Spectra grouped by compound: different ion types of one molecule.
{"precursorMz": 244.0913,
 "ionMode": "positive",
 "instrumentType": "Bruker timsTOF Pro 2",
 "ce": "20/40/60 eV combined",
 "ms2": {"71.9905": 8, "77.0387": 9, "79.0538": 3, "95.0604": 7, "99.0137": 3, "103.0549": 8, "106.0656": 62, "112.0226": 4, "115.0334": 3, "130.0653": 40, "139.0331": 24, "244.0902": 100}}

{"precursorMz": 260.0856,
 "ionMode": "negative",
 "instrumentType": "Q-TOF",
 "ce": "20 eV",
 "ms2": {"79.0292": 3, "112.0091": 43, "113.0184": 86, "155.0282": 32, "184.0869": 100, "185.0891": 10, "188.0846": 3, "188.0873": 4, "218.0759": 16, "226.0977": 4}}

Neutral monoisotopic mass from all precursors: 261.0946 from 244.0913 as [M+H-H2O]+; 261.0929 from 260.0856 as [M-H]-.
Top-ranked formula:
C13H15N3OS
MS2 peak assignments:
from the [M+H-H2O]+ precursor, 130.0653 C9H8N+; 112.0226 C5H6NS+; 106.0656 C7H8N+; 99.0137 C4H5NS+; 77.0387 C6H5+
Top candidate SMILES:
CC(=O)Nc1ccccc1CNc1ncc(C)s1
